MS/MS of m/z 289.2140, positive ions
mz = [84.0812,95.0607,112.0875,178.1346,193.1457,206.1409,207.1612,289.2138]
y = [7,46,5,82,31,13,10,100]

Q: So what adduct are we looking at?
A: [M+H]+
Q: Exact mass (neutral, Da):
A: 288.2062
Q: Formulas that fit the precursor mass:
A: C15H24N6 (+1.7 ppm), C12H25FN6O (-2.3 ppm), C14H29ClN4 (-4.7 ppm), C14H28N2O4 (+6.3 ppm), C19H28O2 (-7.7 ppm); 6 CHNOPSFCl formulas within 10 ppm
Q: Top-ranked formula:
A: C15H24N6
Q: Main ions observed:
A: 207.1612 C11H19N4+; 193.1457 C10H17N4+; 178.1346 C10H16N3+; 112.0875 C5H10N3+; 95.0607 C5H7N2+; 84.0812 C5H10N+
Q: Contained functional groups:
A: tertiary amine; piperidine; pyrazole
Q: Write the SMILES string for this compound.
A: CC(C)c1nc(C2CCCCN2Cc2ccnn2C)n[nH]1
Q: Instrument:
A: Bruker timsTOF Pro 2
Q: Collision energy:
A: 20 eV
Q: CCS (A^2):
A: 170.5
